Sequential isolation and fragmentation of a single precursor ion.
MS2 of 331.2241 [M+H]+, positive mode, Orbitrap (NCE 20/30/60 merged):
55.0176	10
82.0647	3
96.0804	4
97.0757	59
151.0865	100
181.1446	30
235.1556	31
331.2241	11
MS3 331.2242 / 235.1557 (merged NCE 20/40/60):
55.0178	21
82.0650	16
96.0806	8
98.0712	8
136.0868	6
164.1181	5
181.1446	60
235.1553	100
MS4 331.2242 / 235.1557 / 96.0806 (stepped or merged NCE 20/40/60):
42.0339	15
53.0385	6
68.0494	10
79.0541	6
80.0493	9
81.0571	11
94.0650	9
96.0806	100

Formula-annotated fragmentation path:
C17H27N6O+, minus C5H8N2 gives C12H19N4O+, minus C6H9N3O gives C6H10N+
1. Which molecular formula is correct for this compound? C17H26N6O
2. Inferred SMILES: CCn1cnnc1C1CCN(C(=O)CCn2nc(C)cc2C)CC1
3. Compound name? 3-(3,5-DIMETHYL-1H-PYRAZOL-1-YL)-1-[4-(4-ETHYL-4H-1,2,4-TRIAZOL-3-YL)PIPERIDIN-1-YL]PROPAN-1-ONE
